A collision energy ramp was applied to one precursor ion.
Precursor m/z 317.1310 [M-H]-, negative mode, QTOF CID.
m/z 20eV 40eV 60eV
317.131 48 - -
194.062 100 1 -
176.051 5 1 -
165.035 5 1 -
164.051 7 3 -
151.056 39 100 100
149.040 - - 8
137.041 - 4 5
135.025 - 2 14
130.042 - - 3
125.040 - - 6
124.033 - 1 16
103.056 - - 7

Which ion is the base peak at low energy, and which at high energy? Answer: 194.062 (C10H9FNO2-) and 151.056 (C9H8FO-), respectively.
Q: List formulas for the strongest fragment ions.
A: 194.062 C10H9FNO2-, 151.056 C9H8FO-, 135.025 C8H4FO-, 124.033 C7H5FO-
Q: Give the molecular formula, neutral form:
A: C17H19FN2O3
Q: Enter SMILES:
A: CCc1noc(C)c1CNC(=O)C1COc2ccc(F)cc2C1
